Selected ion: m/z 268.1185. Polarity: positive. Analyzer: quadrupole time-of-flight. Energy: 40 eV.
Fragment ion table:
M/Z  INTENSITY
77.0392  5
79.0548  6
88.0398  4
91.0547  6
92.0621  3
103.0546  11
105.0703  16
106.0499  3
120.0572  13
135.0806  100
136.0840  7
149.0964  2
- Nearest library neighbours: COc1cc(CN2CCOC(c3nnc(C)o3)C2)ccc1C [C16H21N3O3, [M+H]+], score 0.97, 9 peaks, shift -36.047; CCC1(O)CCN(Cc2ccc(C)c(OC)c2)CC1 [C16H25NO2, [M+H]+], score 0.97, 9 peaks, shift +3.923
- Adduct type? [M+H]+
- What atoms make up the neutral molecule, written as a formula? C13H17NO5
- Which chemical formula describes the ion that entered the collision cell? C13H18NO5+
- Interpreted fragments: 135.0806 C9H11O+; 120.0572 C8H8O+; 105.0703 C8H9+
- Output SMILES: COc1cc(CC(=O)NC(CO)C(=O)O)ccc1C
